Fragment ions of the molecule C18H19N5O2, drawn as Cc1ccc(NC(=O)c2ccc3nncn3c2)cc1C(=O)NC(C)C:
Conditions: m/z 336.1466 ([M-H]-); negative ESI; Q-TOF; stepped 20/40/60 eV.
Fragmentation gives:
> 30 %: [118.0419	217.0981	336.1453]
5–30 %: [132.0465]
≤ 5 %: [90.0364]
